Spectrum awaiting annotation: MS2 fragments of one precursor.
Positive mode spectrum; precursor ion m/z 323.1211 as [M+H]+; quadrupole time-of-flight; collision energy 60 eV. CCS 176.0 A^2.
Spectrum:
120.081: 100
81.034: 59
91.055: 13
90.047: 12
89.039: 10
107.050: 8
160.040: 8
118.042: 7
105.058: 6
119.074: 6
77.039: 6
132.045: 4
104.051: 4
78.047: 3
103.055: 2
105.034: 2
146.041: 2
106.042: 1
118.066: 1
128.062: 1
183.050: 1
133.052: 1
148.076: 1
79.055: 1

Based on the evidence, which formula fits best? C16H16F2N2O3
Which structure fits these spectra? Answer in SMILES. CNC(=O)c1ccc(CN(Cc2ccco2)C(=O)C(F)F)cc1
